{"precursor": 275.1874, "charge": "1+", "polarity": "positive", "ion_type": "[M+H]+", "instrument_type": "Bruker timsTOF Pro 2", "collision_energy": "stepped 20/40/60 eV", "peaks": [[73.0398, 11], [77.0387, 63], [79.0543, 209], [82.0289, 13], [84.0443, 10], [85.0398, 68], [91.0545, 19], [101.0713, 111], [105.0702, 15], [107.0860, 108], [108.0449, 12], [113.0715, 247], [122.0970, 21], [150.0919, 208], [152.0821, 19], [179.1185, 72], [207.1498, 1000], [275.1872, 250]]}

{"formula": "C15H22N4O", "smiles": "O=C(NCCCn1ccnc1)N1CC2C3CCC(C3)C21"}
